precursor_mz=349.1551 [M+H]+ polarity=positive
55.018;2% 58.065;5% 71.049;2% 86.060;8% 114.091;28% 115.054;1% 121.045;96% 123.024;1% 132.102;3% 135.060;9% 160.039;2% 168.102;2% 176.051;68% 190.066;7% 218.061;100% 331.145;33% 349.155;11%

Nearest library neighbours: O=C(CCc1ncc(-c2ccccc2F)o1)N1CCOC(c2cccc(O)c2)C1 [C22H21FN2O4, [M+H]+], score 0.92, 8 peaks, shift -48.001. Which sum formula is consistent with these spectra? C18H21FN2O4. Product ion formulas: 331.145 C18H20FN2O3+, 218.061 C12H9FNO2+, 176.051 C10H7FNO+, 114.091 C6H12NO+, 86.060 C4H8NO+. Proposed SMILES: O=C(CCc1ncc(-c2ccccc2F)o1)N1CCOCC1CCO. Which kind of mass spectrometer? Orbitrap ID-X. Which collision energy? merged NCE 20/30/60.
